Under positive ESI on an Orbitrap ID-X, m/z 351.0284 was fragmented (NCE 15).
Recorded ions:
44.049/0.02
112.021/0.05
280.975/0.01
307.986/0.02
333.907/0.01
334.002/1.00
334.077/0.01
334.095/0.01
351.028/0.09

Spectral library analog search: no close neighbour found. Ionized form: [M+H]+. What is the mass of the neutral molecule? 350.0216. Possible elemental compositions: C12H10ClF3N4OS (-1.3 ppm), C9H5F3N6O6 (-3.3 ppm), C9H11ClF4N4O2S (-4.6 ppm); 73 CHNOPSFCl formulas within 5 ppm. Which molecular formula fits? C12H10ClF3N4OS. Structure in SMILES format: CC(N)c1ncc(C(=O)Nc2cc(C(F)(F)F)c(Cl)cn2)s1.
